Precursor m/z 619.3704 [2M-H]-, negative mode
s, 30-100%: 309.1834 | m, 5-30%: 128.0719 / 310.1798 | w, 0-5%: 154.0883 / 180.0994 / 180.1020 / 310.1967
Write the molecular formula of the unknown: C16H26N2O4
Annotate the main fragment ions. 309.1834 C16H25N2O4-, 180.1020 C10H14NO2-, 154.0883 C8H12NO2-, 128.0719 C6H10NO2-
Propose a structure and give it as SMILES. O=C(O)CN(CC1CC1)C1CC(NC(=O)C2CCCOC2)C1
Instrument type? Bruker timsTOF Pro 2
Energy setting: stepped 20/40/60 eV
CCS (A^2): 250.4
